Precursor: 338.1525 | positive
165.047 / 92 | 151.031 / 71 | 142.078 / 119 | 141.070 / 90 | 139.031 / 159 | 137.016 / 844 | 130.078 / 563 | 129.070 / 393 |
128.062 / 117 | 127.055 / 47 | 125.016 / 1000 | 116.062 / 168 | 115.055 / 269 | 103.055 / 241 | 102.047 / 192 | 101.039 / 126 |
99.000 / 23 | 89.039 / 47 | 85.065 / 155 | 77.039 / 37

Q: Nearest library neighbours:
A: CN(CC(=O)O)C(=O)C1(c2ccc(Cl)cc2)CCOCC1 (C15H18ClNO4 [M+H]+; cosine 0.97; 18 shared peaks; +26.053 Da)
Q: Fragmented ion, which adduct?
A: [M+H]+
Q: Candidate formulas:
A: C11H23F4N3O2S (+1.5 ppm), C18H24ClNO3 (+2.2 ppm), C16H20FN3O4 (+4.3 ppm); 49 CHNOPSFCl formulas within 10 ppm
Q: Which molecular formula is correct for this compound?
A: C18H24ClNO3
Q: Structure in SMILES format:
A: COC(=O)CC1(CNC2(c3ccc(Cl)cc3)CCOCC2)CC1
Q: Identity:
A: methyl 2-[1-({[4-(4-chlorophenyl)oxan-4-yl]amino}methyl)cyclopropyl]acetate
Q: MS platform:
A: Bruker timsTOF Pro 2
Q: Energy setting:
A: 60 eV
Q: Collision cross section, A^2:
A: 178.1
